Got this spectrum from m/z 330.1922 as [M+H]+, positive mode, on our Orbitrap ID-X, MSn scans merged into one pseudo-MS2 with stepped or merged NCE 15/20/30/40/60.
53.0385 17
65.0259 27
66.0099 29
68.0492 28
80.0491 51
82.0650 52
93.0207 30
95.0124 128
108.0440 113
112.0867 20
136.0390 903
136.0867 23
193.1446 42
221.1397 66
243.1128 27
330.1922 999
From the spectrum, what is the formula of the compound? C17H23N5O2. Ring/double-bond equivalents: 9. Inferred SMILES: CCCn1cnnc1C1CCN(C(=O)c2ccc(OC)nc2)CC1. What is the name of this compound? 2-METHOXY-5-[4-(4-PROPYL-4H-1,2,4-TRIAZOL-3-YL)PIPERIDINE-1-CARBONYL]PYRIDINE.
